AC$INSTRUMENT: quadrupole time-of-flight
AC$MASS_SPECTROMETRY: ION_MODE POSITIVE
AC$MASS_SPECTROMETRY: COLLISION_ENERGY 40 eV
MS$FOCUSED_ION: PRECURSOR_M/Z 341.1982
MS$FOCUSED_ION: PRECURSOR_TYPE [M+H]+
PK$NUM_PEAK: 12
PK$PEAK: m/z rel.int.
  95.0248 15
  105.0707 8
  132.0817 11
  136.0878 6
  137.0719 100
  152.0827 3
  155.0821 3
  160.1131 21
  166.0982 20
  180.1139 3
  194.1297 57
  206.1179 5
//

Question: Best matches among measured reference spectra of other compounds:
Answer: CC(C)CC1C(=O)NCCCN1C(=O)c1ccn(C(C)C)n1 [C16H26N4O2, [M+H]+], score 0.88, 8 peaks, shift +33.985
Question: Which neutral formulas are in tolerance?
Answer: C16H33FO2S2 (+0.9 ppm), C19H24N4O2 (+2.9 ppm), C11H29ClN8S (-4.5 ppm); 36 CHNOPSFCl formulas within 10 ppm
Question: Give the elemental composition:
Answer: C19H24N4O2
Question: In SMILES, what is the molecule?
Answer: CC(C)n1cnc(C(=O)N2CCCNC(=O)C2Cc2ccccc2)c1
